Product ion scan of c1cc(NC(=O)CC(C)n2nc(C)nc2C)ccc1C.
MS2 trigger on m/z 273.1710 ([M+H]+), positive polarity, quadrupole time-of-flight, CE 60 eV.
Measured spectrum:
m/z = 65.0387, I = 8.8
m/z = 77.0385, I = 52.0, id = C6H5+
m/z = 79.0542, I = 64.8, id = C6H7+
m/z = 91.0544, I = 79.4, id = C7H7+
m/z = 93.0576, I = 9.1, id = C6H7N+
m/z = 98.0716, I = 85.8, id = C4H8N3+
m/z = 106.0654, I = 100.0, id = C7H8N+
